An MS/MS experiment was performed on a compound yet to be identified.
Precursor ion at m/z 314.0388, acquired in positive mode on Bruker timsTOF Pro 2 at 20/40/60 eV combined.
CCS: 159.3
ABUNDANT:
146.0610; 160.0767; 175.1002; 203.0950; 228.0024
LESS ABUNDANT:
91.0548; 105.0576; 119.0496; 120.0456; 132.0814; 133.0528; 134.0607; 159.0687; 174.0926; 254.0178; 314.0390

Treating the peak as [M+H]+ leaves a neutral of 314.0388 - 1.0073 = 313.0315 Da.
Allowing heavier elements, C13H16BrNO3 fits at +0.5 ppm (RDBE 6).
The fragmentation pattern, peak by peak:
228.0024 C9H11BrNO+, loss of C4H6O2
203.0950 C12H13NO2+, loss of CH4BrO
175.1002 C11H13NO+, loss of C2H4BrO2
174.0926 C11H12NO+, loss of C2H5BrO2
160.0767 C10H10NO+, loss of C3H7BrO2
146.0610 C9H8NO+, loss of C4H9BrO2
91.0548 C7H7+, loss of C6H10BrNO3
Assign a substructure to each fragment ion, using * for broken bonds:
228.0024 *N1CC(C)Oc2ccc(Br)cc21
203.0950 *c1ccc2c(c1)N(C(=O)C(*)C)CC(C)O2
146.0610 *c1ccc2c(c1)N(*)CC(C)O2
Confirmed: COC(C)C(=O)N1CC(C)Oc2ccc(Br)cc21 (C13H16BrNO3).
